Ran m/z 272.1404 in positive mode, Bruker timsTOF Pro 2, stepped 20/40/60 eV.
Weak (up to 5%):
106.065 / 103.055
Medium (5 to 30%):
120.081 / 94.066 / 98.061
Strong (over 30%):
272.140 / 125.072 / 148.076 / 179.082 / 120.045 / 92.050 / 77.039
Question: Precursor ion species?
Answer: [M+H]+
Question: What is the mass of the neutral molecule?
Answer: 271.1321
Question: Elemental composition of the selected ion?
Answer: C15H18N3O2+
Question: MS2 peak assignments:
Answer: 179.082 C9H11N2O2+, 148.076 C9H10NO+, 125.072 C6H9N2O+, 120.081 C8H10N+, 120.045 C7H6NO+, 94.066 C6H8N+, 92.050 C6H6N+, 77.039 C6H5+
Question: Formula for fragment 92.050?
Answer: C6H6N+
Question: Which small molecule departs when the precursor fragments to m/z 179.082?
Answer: C6H7N
Question: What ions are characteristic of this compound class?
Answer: 77.039 = phenyl
Question: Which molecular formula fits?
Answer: C15H17N3O2
Question: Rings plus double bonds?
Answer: 9
Question: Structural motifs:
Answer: amide, benzene ring, pyrimidine
Question: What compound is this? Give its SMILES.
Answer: Cc1ncn(CCC(=O)Nc2ccccc2)c(=O)c1C
